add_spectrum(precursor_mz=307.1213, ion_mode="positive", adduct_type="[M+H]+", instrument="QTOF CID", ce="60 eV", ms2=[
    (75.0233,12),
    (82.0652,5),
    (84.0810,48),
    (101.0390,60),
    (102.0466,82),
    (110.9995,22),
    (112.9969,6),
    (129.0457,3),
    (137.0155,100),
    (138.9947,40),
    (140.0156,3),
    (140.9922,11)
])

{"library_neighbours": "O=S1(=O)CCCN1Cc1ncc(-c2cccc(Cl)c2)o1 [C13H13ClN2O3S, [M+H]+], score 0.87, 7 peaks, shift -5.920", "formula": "C16H19ClN2O2", "fragments": "110.9995 C6H4Cl+, 84.0810 C5H10N+, 75.0233 C6H3+", "smiles": "OCCCN(Cc1ncc(-c2ccc(Cl)cc2)o1)C1CC1"}
